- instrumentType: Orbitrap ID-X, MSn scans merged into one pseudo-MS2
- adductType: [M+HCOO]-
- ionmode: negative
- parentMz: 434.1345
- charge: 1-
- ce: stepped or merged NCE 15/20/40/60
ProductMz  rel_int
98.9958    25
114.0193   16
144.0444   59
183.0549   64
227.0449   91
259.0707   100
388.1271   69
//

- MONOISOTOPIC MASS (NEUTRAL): 389.1376
- What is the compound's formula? C22H19N3O4
- Rings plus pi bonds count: 15
- Classification: Organic acids and derivatives > Carboxylic acids and derivatives
- Molecular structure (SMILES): c1cccc2[nH]cc(CC(NC(=O)c3cc(=O)[nH]c4ccccc34)C(=O)OC)c12
